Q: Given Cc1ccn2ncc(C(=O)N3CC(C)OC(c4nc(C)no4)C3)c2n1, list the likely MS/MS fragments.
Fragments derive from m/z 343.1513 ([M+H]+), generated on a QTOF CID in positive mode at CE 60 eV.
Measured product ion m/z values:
# large, over 30%
160.051 [C8H6N3O+]
# medium, 5 to 30%
132.056 [C7H6N3+], 105.045 [C6H5N2+], 78.034 [C5H4N+]
# small, up to 5%
93.045 [C5H5N2+]
Ion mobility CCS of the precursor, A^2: 182.5
